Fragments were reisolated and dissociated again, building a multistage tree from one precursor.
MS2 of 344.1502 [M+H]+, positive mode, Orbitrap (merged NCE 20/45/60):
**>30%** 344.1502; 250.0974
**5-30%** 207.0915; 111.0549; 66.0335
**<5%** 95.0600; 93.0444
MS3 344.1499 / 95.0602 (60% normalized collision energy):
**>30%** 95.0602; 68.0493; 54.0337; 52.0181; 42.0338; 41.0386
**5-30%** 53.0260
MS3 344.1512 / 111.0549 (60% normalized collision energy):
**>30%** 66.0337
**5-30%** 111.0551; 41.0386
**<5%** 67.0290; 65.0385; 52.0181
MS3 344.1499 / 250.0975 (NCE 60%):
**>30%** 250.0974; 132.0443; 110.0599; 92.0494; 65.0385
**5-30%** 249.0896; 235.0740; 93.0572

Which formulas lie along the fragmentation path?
C20H18N5O+, minus C15H11N3O gives C5H7N2+
C20H18N5O+, minus C5H6N2 gives C15H12N3O+
Molecular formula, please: C20H17N5O. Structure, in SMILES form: Cc1cncc(C(=O)Nc2cccc(-c3cn4cccc(C)c4n3)c2)n1.
